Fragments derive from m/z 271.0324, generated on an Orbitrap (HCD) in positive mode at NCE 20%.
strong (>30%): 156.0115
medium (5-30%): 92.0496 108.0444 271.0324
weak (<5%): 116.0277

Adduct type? [M+H]+. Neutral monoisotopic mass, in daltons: 270.0245. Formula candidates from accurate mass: C9H16ClO3PS (+1.8 ppm), C9H10N4O2S2 (+2.2 ppm), C12H9F2O3P (-2.3 ppm), C14H4F2N2O2 (+3.9 ppm); 22 CHNOPSFCl formulas within 5 ppm. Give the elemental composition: C9H10N4O2S2. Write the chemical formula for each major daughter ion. 156.0115 C6H6NO2S+; 92.0496 C6H6N+. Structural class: Benzene and substituted derivatives / Benzenesulfonamides. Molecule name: sulfamethizole. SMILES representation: s1c(C)nnc1NS(=O)(=O)c1ccc(N)cc1.
